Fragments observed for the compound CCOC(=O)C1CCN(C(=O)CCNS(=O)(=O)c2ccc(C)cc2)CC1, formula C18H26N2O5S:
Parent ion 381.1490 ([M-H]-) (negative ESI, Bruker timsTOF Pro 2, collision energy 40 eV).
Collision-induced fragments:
110.0608 <9> 152.0715 <100> 170.0277 <8>
